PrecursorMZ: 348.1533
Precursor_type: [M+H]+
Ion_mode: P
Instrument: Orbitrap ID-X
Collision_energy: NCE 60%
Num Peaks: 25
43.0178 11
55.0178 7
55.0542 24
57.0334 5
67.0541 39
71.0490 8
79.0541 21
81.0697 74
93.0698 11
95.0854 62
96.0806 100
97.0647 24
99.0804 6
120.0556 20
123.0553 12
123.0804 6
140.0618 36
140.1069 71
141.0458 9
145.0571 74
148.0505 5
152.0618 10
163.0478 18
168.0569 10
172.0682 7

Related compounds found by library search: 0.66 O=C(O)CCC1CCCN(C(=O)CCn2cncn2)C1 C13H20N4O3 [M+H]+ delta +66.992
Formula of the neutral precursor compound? C15H20F3N3O3
Fragment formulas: 145.0571 C6H7F2N2+; 140.1069 C8H14NO+; 96.0806 C6H10N+; 95.0854 C7H11+; 81.0697 C6H9+
Which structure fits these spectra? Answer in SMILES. Cn1cc(CC(=O)N2CCCC(CCC(=O)O)C2)c(C(F)(F)F)n1
